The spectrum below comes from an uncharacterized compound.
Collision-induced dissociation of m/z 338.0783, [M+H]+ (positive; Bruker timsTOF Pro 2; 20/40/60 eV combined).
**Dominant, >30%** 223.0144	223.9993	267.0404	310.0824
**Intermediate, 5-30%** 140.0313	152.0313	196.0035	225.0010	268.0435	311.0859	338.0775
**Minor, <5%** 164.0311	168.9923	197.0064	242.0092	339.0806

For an [M+H]+ ion, the uncharged species has mass 338.0783 - 1.0073 = 337.0710 Da.
Candidates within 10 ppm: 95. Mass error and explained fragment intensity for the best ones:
C10H17ClN5O4P +1.1 ppm, 91%
C10H11N9O3S +1.4 ppm, 92%
C9H13ClFN7O4 +2.6 ppm, 93%
C17H11N3O5 +3.4 ppm, 92%
C15H13F2N3O2S +4.1 ppm, 97%
Most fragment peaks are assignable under C15H13F2N3O2S, so it is kept (+4.1 ppm, RDBE 10).
Explained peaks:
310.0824 C14H14F2N3OS+, loss of carbon monoxide (CO)
267.0404 C12H9F2N2OS+, loss of C3H5NO
223.9993 C10H4F2NOS+, loss of C5H10N2O
223.0144 C10H5F2N2S+, loss of C5H9NO2
196.0035 C9H4F2NS+, loss of C6H10N2O2
So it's C1(=O)NCCN(C(=O)c2csc(-c3ccc(F)c(F)c3)n2)C1C, which fits C15H13F2N3O2S.
